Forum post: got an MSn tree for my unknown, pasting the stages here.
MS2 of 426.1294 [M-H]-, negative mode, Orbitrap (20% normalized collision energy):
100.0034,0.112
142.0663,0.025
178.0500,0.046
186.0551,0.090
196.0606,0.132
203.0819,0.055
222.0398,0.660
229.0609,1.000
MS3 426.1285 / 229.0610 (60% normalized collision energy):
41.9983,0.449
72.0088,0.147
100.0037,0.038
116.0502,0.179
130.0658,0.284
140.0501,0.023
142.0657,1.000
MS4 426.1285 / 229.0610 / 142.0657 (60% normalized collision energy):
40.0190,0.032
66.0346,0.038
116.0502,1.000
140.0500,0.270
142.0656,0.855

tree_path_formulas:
C21H20N3O7-, minus C9H11NO4 gives C12H9N2O3-, minus C2HNO3 gives C10H8N-
State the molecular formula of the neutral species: C21H21N3O7
Annotated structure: COc1cc(NC(=O)NC(Cc2c[nH]c3ccccc23)C(=O)O)c(C(=O)O)cc1OC
